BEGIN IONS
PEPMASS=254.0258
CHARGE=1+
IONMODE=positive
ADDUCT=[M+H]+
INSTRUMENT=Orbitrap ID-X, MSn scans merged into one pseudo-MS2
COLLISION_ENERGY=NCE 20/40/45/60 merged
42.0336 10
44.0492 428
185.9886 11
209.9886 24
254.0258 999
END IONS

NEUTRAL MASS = 253.0189
PRECURSOR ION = C9H9ClN5S+
FRAGMENTS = 44.0492 C2H6N+
FORMULA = C9H8ClN5S
RDBE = 8
CLASS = Benzothiadiazoles
GROUPS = aniline nitrogen; guanidine; benzene ring; aryl chloride
NAME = tizanidine
SMILES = Clc1ccc2nsnc2c1NC1=NCCN1
